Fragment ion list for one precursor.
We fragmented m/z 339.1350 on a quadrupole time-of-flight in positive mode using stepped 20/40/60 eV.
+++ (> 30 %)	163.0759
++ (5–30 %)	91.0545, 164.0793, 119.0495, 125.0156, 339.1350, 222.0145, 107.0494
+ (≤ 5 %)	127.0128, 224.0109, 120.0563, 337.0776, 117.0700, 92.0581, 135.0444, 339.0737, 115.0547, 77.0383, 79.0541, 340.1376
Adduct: [M+H]+
Formula: C19H18N2O4
Name: 2-(2-cyanophenoxy)-N-[2-(2,3-dihydro-1,4-benzodioxin-6-yl)ethyl]acetamide
Smiles: N#Cc1ccccc1OCC(=O)NCCc1ccc2c(c1)OCCO2
